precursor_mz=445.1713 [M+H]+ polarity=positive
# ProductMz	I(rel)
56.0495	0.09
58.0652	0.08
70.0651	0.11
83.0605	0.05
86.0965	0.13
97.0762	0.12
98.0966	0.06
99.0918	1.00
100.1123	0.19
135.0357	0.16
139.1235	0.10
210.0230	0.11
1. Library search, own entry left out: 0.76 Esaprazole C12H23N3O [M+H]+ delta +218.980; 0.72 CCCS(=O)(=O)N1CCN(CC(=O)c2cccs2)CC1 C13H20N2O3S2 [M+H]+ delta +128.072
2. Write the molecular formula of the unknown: C22H25FN4O3S
3. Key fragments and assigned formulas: 139.1235 C8H15N2+; 135.0357 C7H4FN2+; 100.1123 C6H14N+; 99.0918 C5H11N2+; 97.0762 C5H9N2+; 86.0965 C5H12N+; 70.0651 C4H8N+; 56.0495 C3H6N+
4. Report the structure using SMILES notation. CCCCN1CCN(S(=O)(=O)c2ccccc2-c2nc(-c3ccc(F)cc3)no2)CC1
5. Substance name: 1-BUTYL-4-{2-[3-(4-FLUOROPHENYL)-1,2,4-OXADIAZOL-5-YL]BENZENESULFONYL}PIPERAZINE
6. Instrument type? Orbitrap ID-X
7. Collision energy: NCE 60%
